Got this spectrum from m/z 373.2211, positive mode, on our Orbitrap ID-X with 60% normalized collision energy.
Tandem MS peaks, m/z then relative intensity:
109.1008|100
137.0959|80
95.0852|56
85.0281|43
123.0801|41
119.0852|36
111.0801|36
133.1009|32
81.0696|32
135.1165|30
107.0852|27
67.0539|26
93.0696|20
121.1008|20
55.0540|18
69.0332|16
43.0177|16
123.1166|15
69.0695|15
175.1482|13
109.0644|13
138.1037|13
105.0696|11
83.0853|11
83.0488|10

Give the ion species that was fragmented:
[M+H]+
Which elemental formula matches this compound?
C19H32O7
Can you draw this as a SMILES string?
CC1=C(CCC(C)OC2OC(CO)C(O)C(O)C2O)C(C)(C)CCC1=O
Library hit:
Megastigm-5-en-4-one 9-glucoside
Which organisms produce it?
Lamium album
